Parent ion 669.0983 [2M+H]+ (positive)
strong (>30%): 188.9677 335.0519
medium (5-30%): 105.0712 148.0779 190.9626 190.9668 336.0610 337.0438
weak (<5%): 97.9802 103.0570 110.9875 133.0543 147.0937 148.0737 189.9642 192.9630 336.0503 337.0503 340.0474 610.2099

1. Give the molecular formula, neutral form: C15H14N2O3S2
2. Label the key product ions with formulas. 335.0519 C15H15N2O3S2+, 105.0712 C8H9+
3. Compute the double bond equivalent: 10
4. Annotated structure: Cc1cccc(Cc2noc(-c3csc(S(C)(=O)=O)c3)n2)c1
5. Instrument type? Bruker timsTOF Pro 2
6. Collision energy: 20/40/60 eV combined
